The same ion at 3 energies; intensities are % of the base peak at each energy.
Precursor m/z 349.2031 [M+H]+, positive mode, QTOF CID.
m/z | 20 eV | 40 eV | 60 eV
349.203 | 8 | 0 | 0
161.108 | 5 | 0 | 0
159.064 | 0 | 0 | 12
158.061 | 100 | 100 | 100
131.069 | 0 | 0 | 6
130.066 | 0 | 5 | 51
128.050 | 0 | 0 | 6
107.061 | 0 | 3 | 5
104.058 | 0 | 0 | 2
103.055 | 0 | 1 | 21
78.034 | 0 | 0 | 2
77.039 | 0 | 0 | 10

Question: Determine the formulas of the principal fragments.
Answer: 158.061 C10H8NO+, 130.066 C9H8N+
Question: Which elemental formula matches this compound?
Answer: C21H24N4O
Question: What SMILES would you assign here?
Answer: CN(C(=O)c1cn(C)c2ccccc12)C1CCN(c2ccccn2)CC1
